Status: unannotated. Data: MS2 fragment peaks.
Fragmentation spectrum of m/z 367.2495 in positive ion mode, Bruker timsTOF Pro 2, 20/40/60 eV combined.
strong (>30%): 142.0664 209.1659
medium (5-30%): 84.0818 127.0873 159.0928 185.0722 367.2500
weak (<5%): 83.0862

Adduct [M+H]+ -> M = 367.2495 - 1.0073 = 366.2422 Da
Mass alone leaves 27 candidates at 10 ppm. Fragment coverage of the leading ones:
C22H30N4O +0.7 ppm, 100%
C19H31FN4O2 -2.4 ppm, 74%
C20H35N2O2P -3.8 ppm, 74%
C15H27FN10 +4.9 ppm, 93%
C19H34N4OS -8.5 ppm, 74%
Annotation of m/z 127.0873 as C6H11N2O+ requires C22H30N4O; C15H27FN10 cannot supply it.
C22H30N4O was retained as the molecular formula: +0.7 ppm, RDBE 10, best fragment agreement.
The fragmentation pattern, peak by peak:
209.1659 C12H21N2O+, loss of C10H10N2
159.0928 C10H11N2+, loss of C12H20N2O
142.0664 C10H8N+, loss of C12H23N3O
127.0873 C6H11N2O+, loss of C16H20N2
84.0818 C5H10N+, loss of C17H21N3O; tetrahydropyridinium (piperidine type)
Substructures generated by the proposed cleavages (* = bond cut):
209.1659 *C(=O)NC1CCN(C2CCCCC2)CC1
159.0928 *NCc1cccc2cccnc12
142.0664 *Cc1cccc2cccnc12
127.0873 *C(=O)NC1CCN(*)CC1
Correct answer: c12cccnc1c(CNC(=O)NC1CCN(C3CCCCC3)CC1)ccc2 with formula C22H30N4O
